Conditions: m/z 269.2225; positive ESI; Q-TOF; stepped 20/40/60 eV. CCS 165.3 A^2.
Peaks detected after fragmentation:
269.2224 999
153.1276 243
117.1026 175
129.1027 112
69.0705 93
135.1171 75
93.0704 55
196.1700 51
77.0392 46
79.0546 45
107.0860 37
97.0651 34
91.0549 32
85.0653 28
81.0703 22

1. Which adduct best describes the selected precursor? [M+H]+
2. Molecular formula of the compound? C15H28N2O2
3. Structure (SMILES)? C(C(=O)NCC)N(C)CC1(C2CCCCO2)CCC1
